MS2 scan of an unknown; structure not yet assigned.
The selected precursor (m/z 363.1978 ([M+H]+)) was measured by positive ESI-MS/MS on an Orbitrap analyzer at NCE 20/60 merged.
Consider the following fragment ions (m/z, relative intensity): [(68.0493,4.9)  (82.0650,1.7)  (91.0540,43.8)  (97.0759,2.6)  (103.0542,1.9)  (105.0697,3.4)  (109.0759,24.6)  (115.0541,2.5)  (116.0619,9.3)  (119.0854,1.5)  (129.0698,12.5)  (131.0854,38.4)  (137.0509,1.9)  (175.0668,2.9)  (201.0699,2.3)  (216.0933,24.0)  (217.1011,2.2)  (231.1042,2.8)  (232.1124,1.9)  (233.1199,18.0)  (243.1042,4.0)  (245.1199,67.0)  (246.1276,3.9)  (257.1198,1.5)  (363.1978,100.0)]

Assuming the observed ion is [M+H]+, M is 363.1978 - 1.0073 = 362.1905 Da.
Neutral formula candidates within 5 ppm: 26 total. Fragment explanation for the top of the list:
C22H23FN4 -0.4 ppm, 100%
C12H21F3N10 +0.7 ppm, 83%
C21H30O3S -2.9 ppm, 76%
C19H24F2N4O -3.6 ppm, 96%
Result: C22H23FN4 explains the most MS/MS signal at -0.4 ppm, RDBE 13.
How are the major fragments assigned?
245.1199 C13H14FN4+, loss of C9H10
243.1042 C13H12FN4+, loss of C9H12
233.1199 C12H14FN4+, loss of C10H10
216.0933 C12H11FN3+, loss of C10H13N
131.0854 C10H11+, loss of C12H13FN4
129.0698 C10H9+, loss of C12H15FN4
109.0759 C6H9N2+, loss of C16H15FN2
91.0540 C7H7+, loss of C15H17FN4; benzyl/tropylium
68.0493 C4H6N+, loss of C18H18FN3
Class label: Organoheterocyclic compounds > Tetrahydroisoquinolines
What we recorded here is Revaprazan, with formula C22H23FN4 and SMILES Cc1nc(Nc2ccc(F)cc2)nc(N2CCc3ccccc3C2C)c1C.
